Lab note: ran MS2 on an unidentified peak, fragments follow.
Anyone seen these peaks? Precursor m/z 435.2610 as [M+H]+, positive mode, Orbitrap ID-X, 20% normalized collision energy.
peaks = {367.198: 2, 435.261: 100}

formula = C23H30N8O
groups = amide, secondary amine, pyridine, piperazine, pyrimidine
smiles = c12nc(Nc3ccc(N4CCNCC4)cn3)ncc1cc(C(=O)N(C)C)n2C1CCCC1
name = Ribociclib
